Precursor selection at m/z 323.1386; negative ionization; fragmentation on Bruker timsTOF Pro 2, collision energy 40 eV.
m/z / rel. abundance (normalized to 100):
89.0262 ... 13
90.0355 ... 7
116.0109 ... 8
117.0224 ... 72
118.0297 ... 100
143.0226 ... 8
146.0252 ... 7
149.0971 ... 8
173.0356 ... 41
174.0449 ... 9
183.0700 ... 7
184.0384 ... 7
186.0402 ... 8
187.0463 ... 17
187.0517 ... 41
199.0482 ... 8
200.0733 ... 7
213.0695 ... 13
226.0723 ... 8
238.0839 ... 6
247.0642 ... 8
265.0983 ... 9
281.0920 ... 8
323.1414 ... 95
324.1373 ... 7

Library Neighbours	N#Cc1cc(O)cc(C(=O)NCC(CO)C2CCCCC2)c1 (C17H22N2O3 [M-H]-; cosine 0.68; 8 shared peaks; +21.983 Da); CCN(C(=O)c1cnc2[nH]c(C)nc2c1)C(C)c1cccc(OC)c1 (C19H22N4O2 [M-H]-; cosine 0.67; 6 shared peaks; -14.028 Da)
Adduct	[M-H]-
Candidate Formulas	C15H16N8O (+3.6 ppm), C16H30Cl2S (+4.2 ppm), C19H20N2O3 (-4.7 ppm), C11H22ClFN6O2 (-5.6 ppm), C13H26Cl2N4O (-7.7 ppm); 41 CHNOPSFCl formulas within 10 ppm
Formula	C19H20N2O3
Groups	amide, phenol, nitrile, benzene ring, piperidine, furan
Smiles	C1CCC(c2ccc(CC)o2)N(C(=O)c2ccc(C#N)c(O)c2)C1
